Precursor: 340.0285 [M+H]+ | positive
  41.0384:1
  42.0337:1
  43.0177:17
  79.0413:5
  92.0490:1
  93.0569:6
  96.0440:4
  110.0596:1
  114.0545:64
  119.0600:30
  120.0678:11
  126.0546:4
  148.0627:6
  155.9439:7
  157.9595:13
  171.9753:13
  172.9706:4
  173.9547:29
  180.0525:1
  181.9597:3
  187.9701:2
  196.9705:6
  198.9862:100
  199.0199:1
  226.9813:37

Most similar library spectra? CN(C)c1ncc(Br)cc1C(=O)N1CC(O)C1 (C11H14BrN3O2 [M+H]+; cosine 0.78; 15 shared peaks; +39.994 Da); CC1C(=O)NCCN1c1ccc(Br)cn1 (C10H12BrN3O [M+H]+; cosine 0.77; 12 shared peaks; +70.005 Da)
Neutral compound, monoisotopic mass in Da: 339.0219
Anyone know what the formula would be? C13H14BrN3O3
Functional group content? amide; pyridine; aryl bromide
Can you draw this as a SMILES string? Cc1cc(COCC(=O)N(C)c2ccc(Br)cn2)no1
Instrument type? Orbitrap ID-X
CE: NCE 60%
